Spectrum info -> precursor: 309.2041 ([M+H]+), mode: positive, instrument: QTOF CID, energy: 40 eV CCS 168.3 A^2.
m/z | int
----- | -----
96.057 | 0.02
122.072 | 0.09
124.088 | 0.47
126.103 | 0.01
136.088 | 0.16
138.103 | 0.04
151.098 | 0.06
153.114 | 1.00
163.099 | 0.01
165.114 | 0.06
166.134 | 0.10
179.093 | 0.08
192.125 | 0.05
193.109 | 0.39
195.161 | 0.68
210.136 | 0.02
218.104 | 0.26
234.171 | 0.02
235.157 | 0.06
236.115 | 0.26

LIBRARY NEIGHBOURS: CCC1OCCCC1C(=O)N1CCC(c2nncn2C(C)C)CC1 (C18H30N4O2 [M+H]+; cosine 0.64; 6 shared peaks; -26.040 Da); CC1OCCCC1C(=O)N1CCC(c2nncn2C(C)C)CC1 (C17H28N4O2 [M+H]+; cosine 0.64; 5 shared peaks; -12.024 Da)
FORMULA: C14H24N6O2
FRAGMENTS: 236.115 C10H14N5O2+; 218.104 C10H12N5O+; 195.161 C10H19N4+; 193.109 C9H13N4O+; 166.134 C9H16N3+; 153.114 C7H13N4+; 136.088 C7H10N3+; 124.088 C6H10N3+
SMILES: CNC(=O)NCC(=O)N1CCCC(c2nncn2C(C)C)C1
